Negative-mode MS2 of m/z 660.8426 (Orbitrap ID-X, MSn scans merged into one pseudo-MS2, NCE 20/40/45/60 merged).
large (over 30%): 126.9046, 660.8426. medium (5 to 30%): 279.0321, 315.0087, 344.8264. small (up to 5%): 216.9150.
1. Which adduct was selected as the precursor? [M-H]-
2. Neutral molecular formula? C22H14Cl2I2N2O2
3. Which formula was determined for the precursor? C22H13Cl2I2N2O2-
4. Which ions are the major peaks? 344.8264 C6H3I2O-, 279.0321 C16H8ClN2O-, 126.9046 I-
5. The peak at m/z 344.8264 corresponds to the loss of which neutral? C16H10Cl2N2O
6. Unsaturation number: 15
7. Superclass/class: Benzenoids > Benzene and substituted derivatives > Diphenylacetonitriles
8. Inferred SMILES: c1(NC(=O)c2cc(I)cc(I)c2O)cc(Cl)c(C(C#N)c2ccc(Cl)cc2)cc1C
9. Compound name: Closantel
